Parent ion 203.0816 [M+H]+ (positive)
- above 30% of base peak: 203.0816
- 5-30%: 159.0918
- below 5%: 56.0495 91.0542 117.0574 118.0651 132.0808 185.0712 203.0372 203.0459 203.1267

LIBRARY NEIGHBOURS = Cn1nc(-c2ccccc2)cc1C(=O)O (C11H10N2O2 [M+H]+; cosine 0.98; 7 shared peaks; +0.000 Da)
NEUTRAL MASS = 202.0742
CANDIDATE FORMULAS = C11H10N2O2 (+0.5 ppm), C8H14ClF3 (+3.5 ppm), C6H13F3N2S (-4.1 ppm), C6H11ClN6 (+4.7 ppm)
FORMULA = C11H10N2O2
SMILES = Cc1cnn(-c2ccc(C(=O)O)cc2)c1
INSTRUMENT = Orbitrap ID-X
COLLISION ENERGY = NCE 20
